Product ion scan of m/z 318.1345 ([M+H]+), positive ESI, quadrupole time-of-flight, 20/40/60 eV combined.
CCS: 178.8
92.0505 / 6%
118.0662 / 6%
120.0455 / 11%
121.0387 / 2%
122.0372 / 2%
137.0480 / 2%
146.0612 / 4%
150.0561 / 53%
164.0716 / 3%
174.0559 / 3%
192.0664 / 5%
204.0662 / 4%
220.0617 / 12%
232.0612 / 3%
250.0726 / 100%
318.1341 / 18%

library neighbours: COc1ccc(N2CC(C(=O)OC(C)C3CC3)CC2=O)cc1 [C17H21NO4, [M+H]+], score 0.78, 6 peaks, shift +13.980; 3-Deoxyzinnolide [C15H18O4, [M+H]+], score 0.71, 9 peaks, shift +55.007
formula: C17H19NO5
smiles: C1CCC(OC(=O)C2CC(=O)N(c3ccc4c(c3)OCO4)C2)C1
